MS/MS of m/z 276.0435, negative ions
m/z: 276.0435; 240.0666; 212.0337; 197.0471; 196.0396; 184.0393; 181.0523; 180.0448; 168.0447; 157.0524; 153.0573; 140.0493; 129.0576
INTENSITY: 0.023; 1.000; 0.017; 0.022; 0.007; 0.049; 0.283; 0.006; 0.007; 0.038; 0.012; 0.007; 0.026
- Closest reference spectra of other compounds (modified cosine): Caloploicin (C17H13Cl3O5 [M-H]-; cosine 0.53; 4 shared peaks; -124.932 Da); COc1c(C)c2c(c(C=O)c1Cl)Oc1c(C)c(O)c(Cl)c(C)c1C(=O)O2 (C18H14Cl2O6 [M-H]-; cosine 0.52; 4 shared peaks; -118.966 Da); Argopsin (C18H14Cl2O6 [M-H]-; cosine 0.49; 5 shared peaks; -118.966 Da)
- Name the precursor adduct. [M+Cl]-
- Candidate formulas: C6H13ClFN5O2 (-0.3 ppm), C14H11NO3 (+0.9 ppm), C6H15N3O5S (+3.6 ppm); 10 CHNOPSFCl formulas within 5 ppm
- Neutral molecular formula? C14H11NO3
- Interpreted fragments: 181.0523 C12H7NO-
- 2D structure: COC(=O)c1cc(O)c2[nH]c3ccccc3c2c1
- State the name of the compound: Clausine E
- Instrument: Orbitrap ID-X
- CE: merged NCE 15/20/60
